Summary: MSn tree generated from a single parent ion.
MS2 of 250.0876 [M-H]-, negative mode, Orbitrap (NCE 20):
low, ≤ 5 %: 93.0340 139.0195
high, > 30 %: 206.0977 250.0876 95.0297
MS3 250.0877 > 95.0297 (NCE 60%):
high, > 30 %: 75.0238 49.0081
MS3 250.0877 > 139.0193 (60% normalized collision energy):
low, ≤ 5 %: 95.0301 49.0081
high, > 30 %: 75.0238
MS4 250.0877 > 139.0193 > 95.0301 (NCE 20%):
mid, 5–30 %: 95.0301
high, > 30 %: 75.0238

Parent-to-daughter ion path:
C13H13FNO3- -(C7H9NO3)-> C6H4F-
So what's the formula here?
C13H14FNO3
Propose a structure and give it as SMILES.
c1(C(=O)N2CCCC(C(=O)O)C2)ccccc1F
